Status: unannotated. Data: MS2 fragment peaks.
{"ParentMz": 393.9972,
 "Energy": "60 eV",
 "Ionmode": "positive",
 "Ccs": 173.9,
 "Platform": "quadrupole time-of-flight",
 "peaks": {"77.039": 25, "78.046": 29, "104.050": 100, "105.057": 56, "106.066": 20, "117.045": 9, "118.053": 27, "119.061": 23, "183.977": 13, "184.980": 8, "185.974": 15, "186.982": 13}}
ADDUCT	[M+H]+
PRECURSOR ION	C14H13BrN5O2S+
DIAGNOSTIC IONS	77.039 = phenyl
FORMULA	C14H12BrN5O2S
SMILES	n1(-c2cccc(S(=O)(=O)Nc3ccc(Br)c(C)c3)c2)cnnn1
